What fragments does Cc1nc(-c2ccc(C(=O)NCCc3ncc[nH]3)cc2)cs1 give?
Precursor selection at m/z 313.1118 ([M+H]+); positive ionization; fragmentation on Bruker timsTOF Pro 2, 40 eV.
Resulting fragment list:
strong (>30%): 174.037 [C10H8NS+] 202.033 [C11H8NOS+]
medium (5-30%): 95.061 [C5H7N2+]
weak (<5%): 133.011
CCS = 183.2
